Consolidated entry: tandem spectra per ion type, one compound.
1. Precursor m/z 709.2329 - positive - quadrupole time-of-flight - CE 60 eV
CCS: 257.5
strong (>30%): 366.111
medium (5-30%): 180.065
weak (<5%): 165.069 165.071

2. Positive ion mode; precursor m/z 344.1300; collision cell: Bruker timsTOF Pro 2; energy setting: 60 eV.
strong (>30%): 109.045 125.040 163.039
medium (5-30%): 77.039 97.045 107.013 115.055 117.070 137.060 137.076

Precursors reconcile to 343.1218 from 709.2329 as [2M+Na]+, 343.1227 from 344.1300 as [M+H]+.
Formula: C19H18FNO4
Fragments: from the [2M+Na]+ precursor, 366.111 C19H18FNNaO4+; 180.065 C9H10NO3+
Smiles: O=C(NC1CCCOc2ccc(F)cc21)c1cccc2c1OCCO2
